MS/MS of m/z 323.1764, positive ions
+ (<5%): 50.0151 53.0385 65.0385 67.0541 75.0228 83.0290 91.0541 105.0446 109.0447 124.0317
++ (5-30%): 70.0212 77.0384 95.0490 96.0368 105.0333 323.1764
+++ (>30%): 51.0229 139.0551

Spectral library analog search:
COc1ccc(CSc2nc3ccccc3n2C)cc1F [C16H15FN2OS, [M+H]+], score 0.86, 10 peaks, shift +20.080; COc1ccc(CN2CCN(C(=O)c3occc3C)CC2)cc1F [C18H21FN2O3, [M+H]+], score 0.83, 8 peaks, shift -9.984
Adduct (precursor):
[M+H]+
Top-ranked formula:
C17H23FN2O3
Assigned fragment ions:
139.0551 C8H8FO+, 96.0368 C6H5F+, 51.0229 C4H3+
Elucidated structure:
COc1ccc(CN2CCOC(C(=O)N3CCCC3)C2)cc1F
MS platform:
Orbitrap ID-X, MSn scans merged into one pseudo-MS2
CE:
stepped or merged NCE 20/30/40/60
